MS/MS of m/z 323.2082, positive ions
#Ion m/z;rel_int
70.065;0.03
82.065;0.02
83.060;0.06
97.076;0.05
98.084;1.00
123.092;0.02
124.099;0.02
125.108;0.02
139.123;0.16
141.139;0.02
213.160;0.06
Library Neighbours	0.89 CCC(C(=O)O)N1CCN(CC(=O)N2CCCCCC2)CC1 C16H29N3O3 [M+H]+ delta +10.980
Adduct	[M+H]+
Neutral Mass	322.2005
Formula	C16H26N4O3
Fragments	213.160 C11H21N2O2+; 139.123 C8H15N2+; 98.084 C5H10N2+; 97.076 C5H9N2+; 83.060 C4H7N2+
Smiles	CCOC(=O)C(CC)N1CCN(Cc2noc(C3CC3)n2)CC1
Instrument	Bruker timsTOF Pro 2
Collision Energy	40 eV
Ccs	182.5
